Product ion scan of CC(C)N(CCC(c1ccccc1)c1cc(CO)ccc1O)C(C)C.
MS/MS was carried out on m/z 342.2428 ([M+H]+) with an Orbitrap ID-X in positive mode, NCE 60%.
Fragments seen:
**tall (above 30% of base peak)** 91.054 [C7H7+], 105.070 [C8H9+], 133.065 [C9H9O+], 167.085 [C13H11+], 195.080 [C14H11O+]
**medium (5-30%)** 107.049 [C7H7O+], 117.070 [C9H9+], 137.060 [C8H9O2+], 145.065 [C10H9O+], 165.070 [C13H9+], 213.091 [C14H13O2+], 223.112 [C16H15O+]
